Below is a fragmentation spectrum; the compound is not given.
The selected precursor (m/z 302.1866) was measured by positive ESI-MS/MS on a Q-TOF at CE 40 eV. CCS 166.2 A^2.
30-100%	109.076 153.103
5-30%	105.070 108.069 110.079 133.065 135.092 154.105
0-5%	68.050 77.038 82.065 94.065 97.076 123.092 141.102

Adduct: [M+H]+
Formula: C17H23N3O2
Smiles: Cc1nn(CCO)c(C)c1CNC1CCOc2ccccc21
